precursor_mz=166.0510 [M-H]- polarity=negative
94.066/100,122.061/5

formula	C8H9NO3
fragments	122.061 C7H8NO-; 94.066 C6H8N-
neutral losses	CO2 (carbon dioxide) to 122.061
smiles	CCc1cc(C(=O)O)cc(=O)[nH]1
instrument	Orbitrap ID-X
collision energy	NCE 60
